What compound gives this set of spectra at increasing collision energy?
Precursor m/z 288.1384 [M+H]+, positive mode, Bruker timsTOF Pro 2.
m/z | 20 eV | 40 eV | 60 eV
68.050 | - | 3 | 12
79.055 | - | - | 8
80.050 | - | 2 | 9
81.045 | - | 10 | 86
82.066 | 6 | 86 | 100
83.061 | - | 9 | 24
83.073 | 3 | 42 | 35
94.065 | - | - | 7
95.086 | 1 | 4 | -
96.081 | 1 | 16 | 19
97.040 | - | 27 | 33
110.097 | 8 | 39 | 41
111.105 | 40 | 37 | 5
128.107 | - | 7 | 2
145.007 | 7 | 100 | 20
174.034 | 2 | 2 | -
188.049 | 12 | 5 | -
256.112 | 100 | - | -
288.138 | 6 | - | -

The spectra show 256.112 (C11H18N3O2S+) as the strongest signal at low energy, with 82.066 (C5H8N+) taking its place at high energy.
Q: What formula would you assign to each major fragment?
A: 256.112 C11H18N3O2S+; 188.049 C6H10N3O2S+; 145.007 C4H5N2O2S+; 111.105 C7H13N+; 110.097 C7H12N+; 96.081 C6H10N+; 83.073 C5H9N+; 83.061 C4H7N2+
Q: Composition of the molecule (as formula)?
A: C12H21N3O3S
Q: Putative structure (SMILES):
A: C1CC(COC)CCCN1S(=O)(=O)c1ccnn1C
Q: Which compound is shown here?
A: 4-(methoxymethyl)-1-[(1-methyl-1H-pyrazol-5-yl)sulfonyl]azepane
